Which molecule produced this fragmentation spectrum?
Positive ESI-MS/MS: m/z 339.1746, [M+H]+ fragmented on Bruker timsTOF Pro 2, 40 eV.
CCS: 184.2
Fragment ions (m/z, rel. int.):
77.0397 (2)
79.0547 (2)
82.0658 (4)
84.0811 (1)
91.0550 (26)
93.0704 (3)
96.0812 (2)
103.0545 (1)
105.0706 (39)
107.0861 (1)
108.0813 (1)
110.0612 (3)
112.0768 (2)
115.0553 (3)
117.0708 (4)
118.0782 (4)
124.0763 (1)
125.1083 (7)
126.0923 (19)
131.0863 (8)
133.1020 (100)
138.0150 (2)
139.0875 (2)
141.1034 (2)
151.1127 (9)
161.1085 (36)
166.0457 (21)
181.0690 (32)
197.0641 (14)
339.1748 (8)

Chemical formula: C17H26N2O3S
Substructure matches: lactam; sulfonamide; benzene ring
Annotation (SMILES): CN1CCC(CNS(=O)(=O)c2ccc(C(C)(C)C)cc2)CC1=O
